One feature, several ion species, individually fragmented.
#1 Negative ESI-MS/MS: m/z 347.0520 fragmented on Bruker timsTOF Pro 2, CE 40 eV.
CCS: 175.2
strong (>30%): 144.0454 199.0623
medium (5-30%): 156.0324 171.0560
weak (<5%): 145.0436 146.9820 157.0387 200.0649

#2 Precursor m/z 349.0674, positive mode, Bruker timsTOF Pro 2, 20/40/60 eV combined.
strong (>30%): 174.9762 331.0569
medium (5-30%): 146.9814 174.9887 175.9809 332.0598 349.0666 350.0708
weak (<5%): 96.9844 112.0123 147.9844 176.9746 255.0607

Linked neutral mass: 348.0593 from 347.0520 as [M-H]-, 348.0601 from 349.0674 as [M+H]+
{"formula": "C16H11ClF2N4O", "fragments": "from the [M+H]+ precursor, 331.0569 C16H10ClF2N4+; 174.9762 C7H2ClF2O+; 146.9814 C6H2ClF2+", "smiles": "Cc1n[nH]c(-c2ccccc2NC(=O)c2cc(F)c(F)cc2Cl)n1"}
